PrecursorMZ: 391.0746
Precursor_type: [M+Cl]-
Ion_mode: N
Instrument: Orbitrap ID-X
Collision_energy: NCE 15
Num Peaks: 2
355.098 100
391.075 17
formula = C17H22Cl2N2O2
fragments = 355.098 C17H21Cl2N2O2-
neutral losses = ClH (hydrogen chloride) to 355.098
groups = amide, benzene ring, piperidine, aryl chloride
smiles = CC(C)(C)C(=O)N1CCC(C(=O)Nc2ccc(Cl)c(Cl)c2)CC1
